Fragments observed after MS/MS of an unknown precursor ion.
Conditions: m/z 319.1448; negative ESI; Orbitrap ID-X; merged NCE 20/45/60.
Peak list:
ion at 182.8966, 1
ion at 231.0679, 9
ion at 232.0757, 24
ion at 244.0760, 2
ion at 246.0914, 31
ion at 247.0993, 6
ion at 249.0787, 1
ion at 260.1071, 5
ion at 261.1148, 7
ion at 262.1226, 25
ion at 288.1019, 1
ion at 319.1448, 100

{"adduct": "[M-H]-", "formula": "C20H20N2O2", "smiles": "c1ccc(OC)cc1-c1[nH]c2ccccc2c1C1CCC(=O)N1C"}
